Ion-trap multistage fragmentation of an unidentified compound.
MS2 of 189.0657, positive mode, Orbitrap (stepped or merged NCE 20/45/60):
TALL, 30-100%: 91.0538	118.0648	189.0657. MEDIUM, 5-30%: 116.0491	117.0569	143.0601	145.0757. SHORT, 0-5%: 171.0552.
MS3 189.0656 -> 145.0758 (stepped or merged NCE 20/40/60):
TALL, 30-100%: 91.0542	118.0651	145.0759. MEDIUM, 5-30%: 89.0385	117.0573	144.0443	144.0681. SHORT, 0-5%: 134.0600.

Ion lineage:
C10H9N2O2+ -(CO2)-> C9H9N2+
Q: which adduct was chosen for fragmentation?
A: [M+H]+
Q: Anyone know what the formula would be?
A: C10H8N2O2
Q: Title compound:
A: 4-(1H-Imidazol-4-yl)benzoic Acid
Q: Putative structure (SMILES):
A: O=C(O)c1ccc(-c2cnc[nH]2)cc1
